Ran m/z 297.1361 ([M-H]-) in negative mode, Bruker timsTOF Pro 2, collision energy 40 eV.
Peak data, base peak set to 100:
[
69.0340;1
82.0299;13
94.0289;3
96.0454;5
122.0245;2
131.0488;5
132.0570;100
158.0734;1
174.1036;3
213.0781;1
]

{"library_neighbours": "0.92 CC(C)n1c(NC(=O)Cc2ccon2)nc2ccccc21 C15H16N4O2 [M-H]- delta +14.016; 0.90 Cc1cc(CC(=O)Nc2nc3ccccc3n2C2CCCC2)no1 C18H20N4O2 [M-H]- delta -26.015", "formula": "C16H18N4O2", "fragments": "174.1036 C10H12N3-, 132.0570 C7H6N3-, 96.0454 C5H6NO-, 94.0289 C5H4NO-, 82.0299 C4H4NO-", "smiles": "Cc1cc(CC(=O)Nc2nc3ccccc3n2C(C)C)no1", "name": "2-(5-methyl-1,2-oxazol-3-yl)-N-[1-(propan-2-yl)-1H-1,3-benzodiazol-2-yl]acetamide"}
